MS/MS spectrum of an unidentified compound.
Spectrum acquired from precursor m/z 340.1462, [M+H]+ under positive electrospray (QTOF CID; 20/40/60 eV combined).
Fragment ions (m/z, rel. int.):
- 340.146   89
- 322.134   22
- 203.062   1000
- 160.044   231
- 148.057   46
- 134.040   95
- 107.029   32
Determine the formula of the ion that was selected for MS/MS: C19H19FN3O2+. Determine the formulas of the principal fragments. 203.062 C11H8FN2O+, 160.044 C9H5FN2+. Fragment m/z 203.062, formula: C11H8FN2O+. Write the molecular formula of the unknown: C19H18FN3O2. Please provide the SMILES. c1cc(NC(=O)c2cc(C)n(-c3ccc(F)cc3)n2)ccc1OCC. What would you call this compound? N-(4-ethoxyphenyl)-1-(4-fluorophenyl)-5-methyl-1H-pyrazole-3-carboxamide.
